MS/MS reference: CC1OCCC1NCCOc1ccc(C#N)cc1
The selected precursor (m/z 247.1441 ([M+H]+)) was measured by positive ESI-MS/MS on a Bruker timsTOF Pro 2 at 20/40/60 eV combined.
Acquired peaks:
strong (>30%): 247.144
medium (5-30%): 82.065 84.081 85.065 96.081 98.097 100.076 102.034 146.060 217.134 219.113 229.134
